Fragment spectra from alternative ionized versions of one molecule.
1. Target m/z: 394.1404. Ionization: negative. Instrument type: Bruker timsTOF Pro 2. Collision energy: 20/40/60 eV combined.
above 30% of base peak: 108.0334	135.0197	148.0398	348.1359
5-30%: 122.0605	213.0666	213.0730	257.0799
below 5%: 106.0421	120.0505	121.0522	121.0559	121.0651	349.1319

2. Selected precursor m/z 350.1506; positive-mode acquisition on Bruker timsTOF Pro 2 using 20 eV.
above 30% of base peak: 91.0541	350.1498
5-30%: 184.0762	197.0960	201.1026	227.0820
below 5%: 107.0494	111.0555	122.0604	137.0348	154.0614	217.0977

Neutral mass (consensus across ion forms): 349.1422 from 394.1404 as [M+HCOO]-; 349.1433 from 350.1506 as [M+H]+
Candidate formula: C20H19N3O3. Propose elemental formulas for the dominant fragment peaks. from the [M+H]+ precursor, 227.0820 C13H11N2O2+; 201.1026 C12H13N2O+; 184.0762 C12H10NO+; 107.0494 C7H7O+; 91.0541 C7H7+. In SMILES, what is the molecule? O=C(NCc1cccc(O)c1)Nc1ccc(OCc2ccccc2)nc1.
